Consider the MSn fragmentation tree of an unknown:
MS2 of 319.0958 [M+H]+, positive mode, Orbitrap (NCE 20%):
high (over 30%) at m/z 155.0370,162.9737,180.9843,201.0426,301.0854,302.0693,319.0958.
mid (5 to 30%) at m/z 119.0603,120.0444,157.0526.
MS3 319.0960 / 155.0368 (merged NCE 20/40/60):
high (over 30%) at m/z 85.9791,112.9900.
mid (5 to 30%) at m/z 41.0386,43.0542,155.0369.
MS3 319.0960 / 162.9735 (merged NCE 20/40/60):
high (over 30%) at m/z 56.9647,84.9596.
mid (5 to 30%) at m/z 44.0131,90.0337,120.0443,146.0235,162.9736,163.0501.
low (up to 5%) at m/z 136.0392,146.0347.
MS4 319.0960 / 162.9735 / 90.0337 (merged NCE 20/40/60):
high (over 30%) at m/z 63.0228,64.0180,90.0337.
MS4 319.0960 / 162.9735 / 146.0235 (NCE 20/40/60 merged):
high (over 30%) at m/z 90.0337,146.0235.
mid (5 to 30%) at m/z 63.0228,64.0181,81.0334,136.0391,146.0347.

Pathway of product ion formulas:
C15H16ClN4O2+, minus C8H8N2O2 gives C7H8ClN2+
Q: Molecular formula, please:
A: C15H15ClN4O2
Q: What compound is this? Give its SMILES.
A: CC(C)c1ncc(Cl)c(C(=O)Nc2ccc(C(N)=O)cc2)n1
